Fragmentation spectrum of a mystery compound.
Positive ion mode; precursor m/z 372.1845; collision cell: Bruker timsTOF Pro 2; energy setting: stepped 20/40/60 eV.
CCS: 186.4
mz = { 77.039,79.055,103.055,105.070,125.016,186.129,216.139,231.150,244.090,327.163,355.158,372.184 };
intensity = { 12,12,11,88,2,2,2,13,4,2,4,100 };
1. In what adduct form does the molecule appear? [M+H]+
2. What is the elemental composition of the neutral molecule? C21H26ClN3O
3. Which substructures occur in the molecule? amide, secondary amine, tertiary amine, benzene ring, piperidine, aryl chloride
4. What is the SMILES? c1(Cl)ccccc1CNCc1cccc(CN2CCCC(C(N)=O)C2)c1
